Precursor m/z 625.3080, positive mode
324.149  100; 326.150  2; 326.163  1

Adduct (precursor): [2M+Na]+
Which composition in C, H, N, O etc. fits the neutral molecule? C17H20FN3O
Which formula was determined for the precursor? C34H40F2N6NaO2+
Instrument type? Bruker timsTOF Pro 2
Which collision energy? 40 eV
CCS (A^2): 268.6
